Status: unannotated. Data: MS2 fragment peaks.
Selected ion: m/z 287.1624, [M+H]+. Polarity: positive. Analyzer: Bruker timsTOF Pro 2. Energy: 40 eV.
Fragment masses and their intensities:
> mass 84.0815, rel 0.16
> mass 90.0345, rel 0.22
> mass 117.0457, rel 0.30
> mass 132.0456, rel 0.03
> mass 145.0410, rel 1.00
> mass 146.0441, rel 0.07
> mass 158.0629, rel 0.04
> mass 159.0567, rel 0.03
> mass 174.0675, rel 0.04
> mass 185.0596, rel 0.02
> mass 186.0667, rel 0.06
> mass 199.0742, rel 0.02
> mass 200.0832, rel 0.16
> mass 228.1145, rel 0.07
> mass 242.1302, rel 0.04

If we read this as [M+H]+, the neutral should be 287.1624 - 1.0073 = 286.1551 Da.
For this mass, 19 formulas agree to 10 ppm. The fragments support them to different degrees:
C11H19FN6O2 -0.8 ppm, 94%
C12H23N4O2P -2.6 ppm, 90%
C14H18N6O +3.2 ppm, 98%
C13H23ClN4O -3.2 ppm, 82%
In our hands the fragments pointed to C14H18N6O: +3.2 ppm, RDBE 9.
Interpreting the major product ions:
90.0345 C6H4N+, loss of C8H15N5O
84.0815 C5H10N+, loss of C9H9N5O; tetrahydropyridinium (piperidine type)
Note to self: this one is CNC1CCCN(C(=O)c2ccccc2-n2cnnn2)C1, C14H18N6O.
